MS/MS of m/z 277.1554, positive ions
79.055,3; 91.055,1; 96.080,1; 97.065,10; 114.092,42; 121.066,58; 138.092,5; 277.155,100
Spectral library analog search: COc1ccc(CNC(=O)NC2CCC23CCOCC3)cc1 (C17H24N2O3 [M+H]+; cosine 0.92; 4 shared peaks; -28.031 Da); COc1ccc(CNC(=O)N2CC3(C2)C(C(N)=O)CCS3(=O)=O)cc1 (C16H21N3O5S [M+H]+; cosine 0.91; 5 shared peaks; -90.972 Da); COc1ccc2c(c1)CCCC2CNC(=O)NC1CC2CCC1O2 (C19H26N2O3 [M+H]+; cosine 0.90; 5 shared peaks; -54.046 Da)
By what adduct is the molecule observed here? [M+H]+
What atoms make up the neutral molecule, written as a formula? C15H20N2O3
Report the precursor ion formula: C15H21N2O3+
Assigned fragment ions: 138.092 C8H12NO+, 121.066 C8H9O+, 114.092 C6H12NO+, 97.065 C6H9O+, 79.055 C6H7+
RDBE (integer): 7
Tentative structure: COc1cccc(CNC(=O)NC2CC3CCC2O3)c1
Compound: 1-[(3-methoxyphenyl)methyl]-3-{7-oxabicyclo[2.2.1]heptan-2-yl}urea
MS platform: Bruker timsTOF Pro 2
Energy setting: 20 eV
Collision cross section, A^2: 164.6
